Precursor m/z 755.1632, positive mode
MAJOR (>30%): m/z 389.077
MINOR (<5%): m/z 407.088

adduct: [2M+Na]+
neutral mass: 366.0872
formula: C17H19FN2O2S2
instrument: Bruker timsTOF Pro 2
collision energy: 40 eV
ccs: 273.7
